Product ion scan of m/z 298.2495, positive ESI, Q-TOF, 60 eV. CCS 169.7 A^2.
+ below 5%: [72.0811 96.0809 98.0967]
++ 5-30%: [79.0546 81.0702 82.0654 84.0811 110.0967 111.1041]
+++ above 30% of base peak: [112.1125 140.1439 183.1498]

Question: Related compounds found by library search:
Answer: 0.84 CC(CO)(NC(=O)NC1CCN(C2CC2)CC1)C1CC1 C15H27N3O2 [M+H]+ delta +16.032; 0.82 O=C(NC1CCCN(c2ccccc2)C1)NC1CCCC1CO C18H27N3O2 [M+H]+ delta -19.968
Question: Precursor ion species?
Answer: [M+H]+
Question: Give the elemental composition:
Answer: C16H31N3O2
Question: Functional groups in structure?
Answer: alcohol; tertiary amine; urea; piperidine
Question: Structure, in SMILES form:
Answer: CCN1CCC(CCNC(=O)NC2(CO)CCCC2)CC1
